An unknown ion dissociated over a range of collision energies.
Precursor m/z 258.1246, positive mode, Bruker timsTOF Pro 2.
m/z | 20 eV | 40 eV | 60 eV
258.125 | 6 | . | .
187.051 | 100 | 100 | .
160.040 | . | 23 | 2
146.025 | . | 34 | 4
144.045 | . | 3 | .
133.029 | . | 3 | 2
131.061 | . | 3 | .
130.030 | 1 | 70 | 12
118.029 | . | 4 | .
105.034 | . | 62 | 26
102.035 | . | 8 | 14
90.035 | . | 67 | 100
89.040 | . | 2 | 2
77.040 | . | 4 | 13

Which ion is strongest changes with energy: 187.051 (C10H7N2O2+) at the low end, 90.035 (C6H4N+) at the high end.
What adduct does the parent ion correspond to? [M+H]+. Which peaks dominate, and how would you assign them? 187.051 C10H7N2O2+, 130.030 C8H4NO+, 105.034 C7H5O+, 102.035 C7H4N+, 90.035 C6H4N+, 77.040 C6H5+. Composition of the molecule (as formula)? C14H15N3O2. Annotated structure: Cc1nnc(-c2ccccc2C(=O)N2CCCC2)o1.
